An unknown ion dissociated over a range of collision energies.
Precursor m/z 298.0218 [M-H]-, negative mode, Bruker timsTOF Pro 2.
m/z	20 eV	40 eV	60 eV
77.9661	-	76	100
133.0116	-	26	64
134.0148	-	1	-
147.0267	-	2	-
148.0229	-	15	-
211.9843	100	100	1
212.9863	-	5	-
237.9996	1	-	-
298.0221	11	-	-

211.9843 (C8H6NO2S2-) dominates at low energy and 77.9661 (NO2S-) at high energy.
1. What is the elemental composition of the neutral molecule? C12H13NO4S2
2. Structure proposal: CC(CC(=O)O)NS(=O)(=O)c1cc2ccccc2s1
3. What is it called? (3R)-3-(1-benzothiophene-2-sulfonamido)butanoic acid
